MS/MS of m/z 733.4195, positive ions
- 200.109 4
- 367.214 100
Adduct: [2M+H]+
Formula: C21H26N4O2
Fragments: 367.214 C21H27N4O2+
Instrument: Bruker timsTOF Pro 2
Collision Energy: 20 eV
Ccs: 263.6
